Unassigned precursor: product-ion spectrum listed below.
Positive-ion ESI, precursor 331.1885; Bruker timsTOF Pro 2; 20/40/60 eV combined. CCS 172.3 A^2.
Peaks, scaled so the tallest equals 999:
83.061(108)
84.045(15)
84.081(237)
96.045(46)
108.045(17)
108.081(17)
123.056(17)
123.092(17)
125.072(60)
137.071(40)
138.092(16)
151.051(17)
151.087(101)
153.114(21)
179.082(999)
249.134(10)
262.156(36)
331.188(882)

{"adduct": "[M+H]+", "neutral_mass": "330.1804", "fragments": "262.156 C14H20N3O2+; 179.082 C9H11N2O2+; 151.087 C8H11N2O+; 137.071 C7H9N2O+; 125.072 C6H9N2O+; 96.045 C5H6NO+; 84.081 C5H10N+; 83.061 C4H7N2+", "formula": "C16H22N6O2", "smiles": "c1ncnn1C1CCCN(C(=O)CCCc2nc(C3CC3)no2)C1", "name": "4-(3-cyclopropyl-1,2,4-oxadiazol-5-yl)-1-[3-(1H-1,2,4-triazol-1-yl)piperidin-1-yl]butan-1-one"}
